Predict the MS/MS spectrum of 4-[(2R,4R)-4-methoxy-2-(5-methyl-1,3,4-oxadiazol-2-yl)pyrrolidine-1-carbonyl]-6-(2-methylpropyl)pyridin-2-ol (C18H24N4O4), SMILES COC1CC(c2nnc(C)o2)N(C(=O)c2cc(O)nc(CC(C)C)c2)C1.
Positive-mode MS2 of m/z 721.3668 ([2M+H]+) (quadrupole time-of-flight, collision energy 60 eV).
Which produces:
94.0293 0.03
100.0757 0.02
150.0901 0.02
178.0863 0.70
245.1283 0.70
277.1545 1.00
CCS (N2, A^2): 268.9
